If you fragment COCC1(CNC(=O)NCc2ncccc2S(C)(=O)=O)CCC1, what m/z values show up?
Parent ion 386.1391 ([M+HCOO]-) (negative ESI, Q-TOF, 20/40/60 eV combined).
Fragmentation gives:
63.961 4 O2S-
78.985 53 CH3O2S-
135.002 15 C6H3N2S-
170.016 4
185.039 35 C7H9N2O2S-
340.133 100 C15H22N3O4S-
CCS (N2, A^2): 199.8
